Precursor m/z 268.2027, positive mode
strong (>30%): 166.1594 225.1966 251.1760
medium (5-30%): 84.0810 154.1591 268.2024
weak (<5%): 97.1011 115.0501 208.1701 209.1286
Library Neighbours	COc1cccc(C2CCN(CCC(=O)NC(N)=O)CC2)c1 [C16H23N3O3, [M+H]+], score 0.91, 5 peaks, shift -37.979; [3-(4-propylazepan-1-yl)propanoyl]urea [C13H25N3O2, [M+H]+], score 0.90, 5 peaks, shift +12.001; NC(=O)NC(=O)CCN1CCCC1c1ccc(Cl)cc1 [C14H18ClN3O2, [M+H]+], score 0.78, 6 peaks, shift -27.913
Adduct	[M+H]+
Neutral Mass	267.1947
Formula	C14H25N3O2
Fragments	251.1760 C14H23N2O2+, 225.1966 C13H25N2O+, 166.1594 C11H20N+, 154.1591 C10H20N+, 84.0810 C5H10N+
Neutral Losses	H3N (ammonia) to 251.1760; CHNO (isocyanic acid) to 225.1966
Smiles	N(C(N)=O)C(=O)CCN(CC=C)CC1CCCCC1
Instrument	Bruker timsTOF Pro 2
Collision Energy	20 eV
Ccs	166.5
